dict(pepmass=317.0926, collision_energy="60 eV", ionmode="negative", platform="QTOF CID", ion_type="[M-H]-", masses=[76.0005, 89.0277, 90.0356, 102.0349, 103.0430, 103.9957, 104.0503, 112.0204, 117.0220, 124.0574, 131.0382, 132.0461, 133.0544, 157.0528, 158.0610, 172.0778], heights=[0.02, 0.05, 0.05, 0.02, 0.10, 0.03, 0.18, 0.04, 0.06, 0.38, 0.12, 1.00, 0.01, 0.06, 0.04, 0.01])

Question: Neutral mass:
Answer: 318.0991
Question: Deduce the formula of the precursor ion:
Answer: C14H13F4N2O2-
Question: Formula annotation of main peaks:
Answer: 157.0528 C10H7NO-; 131.0382 C8H5NO-; 124.0574 C7H7FN-; 117.0220 C7H3NO-; 112.0204 C5H3FNO-; 104.0503 C7H6N-; 103.0430 C7H5N-; 89.0277 C3H4FNO-
Question: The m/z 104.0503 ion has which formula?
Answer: C7H6N-
Question: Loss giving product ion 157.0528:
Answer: C4H6F4NO
Question: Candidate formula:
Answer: C14H14F4N2O2
Question: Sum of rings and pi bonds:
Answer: 7
Question: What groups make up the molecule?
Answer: amide, lactam, benzene ring, trifluoromethyl, aryl fluoride
Question: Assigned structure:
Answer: Cc1ccc(NC(=O)C2CC(=O)N(CC(F)(F)F)C2)c(F)c1
Question: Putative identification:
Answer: N-(2-fluoro-4-methylphenyl)-5-oxo-1-(2,2,2-trifluoroethyl)pyrrolidine-3-carboxamide
